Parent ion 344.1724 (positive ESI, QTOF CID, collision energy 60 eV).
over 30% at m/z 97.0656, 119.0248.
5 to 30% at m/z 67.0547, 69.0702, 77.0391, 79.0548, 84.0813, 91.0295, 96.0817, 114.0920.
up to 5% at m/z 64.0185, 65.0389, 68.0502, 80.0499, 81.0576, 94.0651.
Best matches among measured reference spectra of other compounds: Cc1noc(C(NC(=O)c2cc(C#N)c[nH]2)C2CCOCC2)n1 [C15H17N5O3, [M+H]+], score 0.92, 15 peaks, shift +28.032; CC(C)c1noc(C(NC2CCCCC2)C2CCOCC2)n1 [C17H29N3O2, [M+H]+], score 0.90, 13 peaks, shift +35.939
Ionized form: [M+H]+
Monoisotopic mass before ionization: 343.1644
Formulas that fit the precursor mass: C12H24F3N5OS (-0.7 ppm), C14H22FN5O4 (-1.3 ppm), C17H21N5O3 (+2.0 ppm); 42 CHNOPSFCl formulas within 10 ppm
Elemental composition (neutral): C17H21N5O3
How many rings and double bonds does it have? 10
Which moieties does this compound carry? amide; nitrile
What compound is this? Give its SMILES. CC(C)c1noc(C(NC(=O)c2cc(C#N)c[nH]2)C2CCOCC2)n1
What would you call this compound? 4-cyano-N-[(oxan-4-yl)[3-(propan-2-yl)-1,2,4-oxadiazol-5-yl]methyl]-1H-pyrrole-2-carboxamide
